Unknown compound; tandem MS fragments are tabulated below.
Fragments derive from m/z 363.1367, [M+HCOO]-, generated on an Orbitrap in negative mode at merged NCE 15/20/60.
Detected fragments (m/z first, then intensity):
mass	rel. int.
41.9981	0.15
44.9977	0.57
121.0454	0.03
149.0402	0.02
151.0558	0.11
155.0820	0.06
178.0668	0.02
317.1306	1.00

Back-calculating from [M+HCOO]-, 363.1367 - 44.9982 yields a neutral mass of 318.1385 Da.
With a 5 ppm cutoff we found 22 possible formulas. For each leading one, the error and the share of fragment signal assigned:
C17H19FN2O3 +1.7 ppm, 100%
C14H20F2N2O4 -1.9 ppm, 100%
C15H21F3N2S +2.3 ppm, 100%
Coverage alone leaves C17H19FN2O3 and C14H20F2N2O4 tied. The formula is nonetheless C17H19FN2O3 (+1.7 ppm, RDBE 9).
Explaining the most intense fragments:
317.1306 C17H18FN2O3-, loss of formic acid from the adduct (CH2O2)
155.0820 C7H11N2O2-, loss of C11H9FO3
121.0454 C8H6F-, loss of C10H14N2O5
41.9981 CNO-, loss of C17H20FNO4; cyanate
Pieces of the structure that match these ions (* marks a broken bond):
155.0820 *NC(=O)C1CCN(C)C(=O)C1
Compound: N-[(5-fluoro-3-methyl-1-benzofuran-2-yl)methyl]-1-methyl-2-oxopiperidine-4-carboxamide. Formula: C17H19FN2O3. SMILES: Cc1c(CNC(=O)C2CCN(C)C(=O)C2)oc2ccc(F)cc12.
